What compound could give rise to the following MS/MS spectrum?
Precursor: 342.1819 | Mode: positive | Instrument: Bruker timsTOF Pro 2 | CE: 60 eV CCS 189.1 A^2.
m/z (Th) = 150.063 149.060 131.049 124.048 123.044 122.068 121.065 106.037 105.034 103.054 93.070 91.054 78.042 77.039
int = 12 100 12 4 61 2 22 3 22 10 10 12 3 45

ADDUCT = [M+H]+
NEUTRAL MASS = 341.1739
PRECURSOR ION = C19H24N3O3+
FRAGMENTS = 149.060 C9H9O2+; 131.049 C9H7O+; 123.044 C7H7O2+; 121.065 C8H9O+; 105.034 C7H5O+; 93.070 C7H9+; 91.054 C7H7+; 77.039 C6H5+
DIAGNOSTIC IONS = 91.054 = benzyl/tropylium, 77.039 = phenyl
FORMULA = C19H23N3O3
RDBE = 10
GROUPS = lactam; benzene ring; pyrazole
SMILES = Cc1nn(Cc2ccc3c(c2)OCCO3)c(C)c1C1CCCC(=O)N1
